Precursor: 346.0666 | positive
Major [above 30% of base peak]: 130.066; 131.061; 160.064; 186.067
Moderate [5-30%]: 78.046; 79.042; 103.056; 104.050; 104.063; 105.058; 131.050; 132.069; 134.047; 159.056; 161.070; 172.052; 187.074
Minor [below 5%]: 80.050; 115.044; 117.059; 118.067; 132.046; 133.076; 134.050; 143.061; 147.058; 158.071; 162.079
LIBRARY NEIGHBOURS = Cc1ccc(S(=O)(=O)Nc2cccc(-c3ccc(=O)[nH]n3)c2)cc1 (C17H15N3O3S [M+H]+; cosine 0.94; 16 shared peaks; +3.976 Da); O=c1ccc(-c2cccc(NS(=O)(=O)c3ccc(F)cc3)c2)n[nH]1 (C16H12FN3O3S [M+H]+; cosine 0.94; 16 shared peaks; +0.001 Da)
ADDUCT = [M+H]+
NEUTRAL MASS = 345.0583
CANDIDATE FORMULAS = C14H6F3N7O (+2.1 ppm), C16H12FN3O3S (+2.8 ppm), C18H13ClFNO3 (+7.3 ppm); 107 CHNOPSFCl formulas within 10 ppm
FORMULA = C16H12FN3O3S
GROUPS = aniline nitrogen, sulfonamide, benzene ring, aryl fluoride
SMILES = O=c1ccc(-c2cccc(NS(=O)(=O)c3cccc(F)c3)c2)n[nH]1
INSTRUMENT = Bruker timsTOF Pro 2
COLLISION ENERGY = 60 eV
CCS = 179.8
